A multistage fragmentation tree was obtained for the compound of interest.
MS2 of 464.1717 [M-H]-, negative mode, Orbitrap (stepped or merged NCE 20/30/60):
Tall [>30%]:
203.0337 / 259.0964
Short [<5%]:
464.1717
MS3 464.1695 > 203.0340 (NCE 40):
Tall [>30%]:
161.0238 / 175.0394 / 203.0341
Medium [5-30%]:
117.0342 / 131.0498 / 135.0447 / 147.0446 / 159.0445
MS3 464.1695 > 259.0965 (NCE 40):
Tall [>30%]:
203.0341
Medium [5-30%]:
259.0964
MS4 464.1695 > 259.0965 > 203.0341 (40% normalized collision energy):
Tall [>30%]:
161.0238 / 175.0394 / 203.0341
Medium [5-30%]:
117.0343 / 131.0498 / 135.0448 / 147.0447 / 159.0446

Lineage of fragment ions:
C26H26NO7- -(C15H19NO3)-> C11H7O4-
C26H26NO7- -(C11H11NO3)-> C15H15O4- -(C4H8)-> C11H7O4-
FORMULA: C26H27NO7
SMILES: Cc1cc(=O)oc2c3c(cc(OCC(=O)NC(Cc4ccccc4)C(=O)O)c12)OC(C)(C)CC3
